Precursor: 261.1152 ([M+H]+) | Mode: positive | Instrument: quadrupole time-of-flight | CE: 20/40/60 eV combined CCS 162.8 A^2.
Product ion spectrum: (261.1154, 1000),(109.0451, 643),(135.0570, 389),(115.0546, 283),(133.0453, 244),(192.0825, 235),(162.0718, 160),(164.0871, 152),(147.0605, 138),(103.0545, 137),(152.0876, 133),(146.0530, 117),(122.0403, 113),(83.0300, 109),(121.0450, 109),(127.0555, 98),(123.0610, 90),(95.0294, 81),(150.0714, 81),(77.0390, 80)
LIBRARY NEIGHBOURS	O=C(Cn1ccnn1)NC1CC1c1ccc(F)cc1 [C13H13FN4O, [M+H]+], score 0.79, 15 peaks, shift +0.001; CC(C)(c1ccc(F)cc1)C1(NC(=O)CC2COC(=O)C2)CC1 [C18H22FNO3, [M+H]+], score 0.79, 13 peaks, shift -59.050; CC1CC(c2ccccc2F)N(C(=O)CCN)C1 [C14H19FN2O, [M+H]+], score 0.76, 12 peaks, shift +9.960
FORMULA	C13H13FN4O
RDBE	9
GROUPS	amide; benzene ring; aryl fluoride
NAME	N-[1-(3-fluorophenyl)cyclopropyl]-2-(1H-1,2,3-triazol-1-yl)acetamide
SMILES	N(C(=O)Cn1ccnn1)C1(c2cccc(F)c2)CC1
